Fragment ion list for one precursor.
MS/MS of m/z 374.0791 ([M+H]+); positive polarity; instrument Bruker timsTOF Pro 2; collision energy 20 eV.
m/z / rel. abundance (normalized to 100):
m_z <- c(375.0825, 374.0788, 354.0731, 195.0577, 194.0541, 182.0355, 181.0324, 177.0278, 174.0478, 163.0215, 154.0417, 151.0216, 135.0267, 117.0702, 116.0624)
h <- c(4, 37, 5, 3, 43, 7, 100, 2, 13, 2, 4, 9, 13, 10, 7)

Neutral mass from [M+H]+: 374.0791 - 1.0073 = 373.0718 Da.
Mass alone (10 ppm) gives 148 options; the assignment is C15H14F3N3O3S, error +2.8 ppm, RDBE 9.
Major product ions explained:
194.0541 C6H7F3N3O+, loss of C9H8O2S
174.0478 C6H6F2N3O+, loss of C9H9FO2S
151.0216 C8H7OS+, loss of C7H8F3N3O2
135.0267 C8H7S+, loss of C7H8F3N3O3
117.0702 C9H9+, loss of C6H6F3N3O3S
Spectrum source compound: Cn1ncc(C(F)(F)F)c1C(=O)NC1CCS(=O)(=O)c2ccccc21, C15H14F3N3O3S.
